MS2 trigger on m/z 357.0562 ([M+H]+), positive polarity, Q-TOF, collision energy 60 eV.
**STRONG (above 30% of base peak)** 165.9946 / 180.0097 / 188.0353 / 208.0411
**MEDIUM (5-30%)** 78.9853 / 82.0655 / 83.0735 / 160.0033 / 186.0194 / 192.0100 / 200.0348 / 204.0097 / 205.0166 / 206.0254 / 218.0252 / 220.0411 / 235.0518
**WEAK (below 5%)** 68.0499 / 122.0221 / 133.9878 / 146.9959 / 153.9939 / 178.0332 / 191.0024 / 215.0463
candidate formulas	C15H17O6PS (+1.6 ppm), C8H12ClF2N8O2P (+3.3 ppm), C12H15F3N2O3S2 (+3.7 ppm), C9H18ClFO11 (-9.1 ppm); 152 CHNOPSFCl formulas within 10 ppm
formula	C12H15F3N2O3S2
fragments	83.0735 C5H9N+, 82.0655 C5H8N+, 78.9853 CH3O2S+
smiles	CS(=O)(=O)CC(=O)N1CCCC(c2nc(C(F)(F)F)cs2)C1
